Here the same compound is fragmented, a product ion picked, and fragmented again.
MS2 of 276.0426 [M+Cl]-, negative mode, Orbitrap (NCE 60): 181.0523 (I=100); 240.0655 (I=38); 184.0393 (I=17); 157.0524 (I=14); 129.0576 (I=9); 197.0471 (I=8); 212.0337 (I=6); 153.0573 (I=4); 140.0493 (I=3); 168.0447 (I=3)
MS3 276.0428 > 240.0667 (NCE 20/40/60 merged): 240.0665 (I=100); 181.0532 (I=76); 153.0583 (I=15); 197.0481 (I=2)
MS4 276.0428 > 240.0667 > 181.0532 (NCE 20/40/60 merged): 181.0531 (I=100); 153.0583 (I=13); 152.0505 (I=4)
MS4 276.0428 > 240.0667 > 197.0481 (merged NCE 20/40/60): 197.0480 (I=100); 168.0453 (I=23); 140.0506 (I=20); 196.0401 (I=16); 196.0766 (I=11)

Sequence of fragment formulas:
C14H11ClNO3- -(ClH)-> C14H10NO3- -(C2H3O2)-> C12H7NO-
C14H11ClNO3- -(ClH)-> C14H10NO3- -(C2H3O)-> C12H7NO2-
Q: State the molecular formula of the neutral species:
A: C14H11NO3
Q: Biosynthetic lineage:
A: Alkaloids / Tryptophan alkaloids / Carbazole alkaloids
Q: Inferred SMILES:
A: COC(=O)c1cc(O)c2[nH]c3ccccc3c2c1
Q: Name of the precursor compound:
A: Clausine E
